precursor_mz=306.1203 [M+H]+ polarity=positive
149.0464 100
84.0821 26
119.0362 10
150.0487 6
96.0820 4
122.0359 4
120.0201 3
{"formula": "C13H15N5O4", "smiles": "CC1CCC(C(=O)O)N1C(=O)Cn1[nH]cc2c(=O)ncnc1-2", "instrument": "Bruker timsTOF Pro 2", "collision_energy": "40 eV", "ccs": "170.1"}
